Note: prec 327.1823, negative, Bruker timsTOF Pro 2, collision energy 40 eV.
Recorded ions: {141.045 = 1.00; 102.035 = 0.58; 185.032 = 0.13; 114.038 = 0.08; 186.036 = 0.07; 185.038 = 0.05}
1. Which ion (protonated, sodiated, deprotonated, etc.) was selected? [M-H]-
2. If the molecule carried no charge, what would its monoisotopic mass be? 328.1899
3. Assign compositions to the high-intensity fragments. 141.045 C9H5N2-, 102.035 C7H4N-
4. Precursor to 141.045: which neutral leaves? C9H18N2O2
5. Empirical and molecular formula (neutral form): C18H24N4O2
6. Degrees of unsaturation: 9
7. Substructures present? amide; tertiary amine; nitrile; benzene ring; piperidine
8. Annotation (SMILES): CCN1CCC(N(C)C(=O)CNC(=O)c2ccc(C#N)cc2)CC1
